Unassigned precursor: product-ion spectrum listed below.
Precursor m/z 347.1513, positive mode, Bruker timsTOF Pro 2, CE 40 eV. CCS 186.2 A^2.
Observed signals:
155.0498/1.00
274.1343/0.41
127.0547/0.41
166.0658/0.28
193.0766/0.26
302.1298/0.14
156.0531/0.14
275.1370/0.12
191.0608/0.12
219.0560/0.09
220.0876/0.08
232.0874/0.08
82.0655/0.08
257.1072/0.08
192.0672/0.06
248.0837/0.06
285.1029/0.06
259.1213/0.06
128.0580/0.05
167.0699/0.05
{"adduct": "[M+H]+", "formula": "C20H18N4O2", "smiles": "N#Cc1nc(-c2cccc3ccccc23)oc1N1CCC(C(N)=O)CC1"}
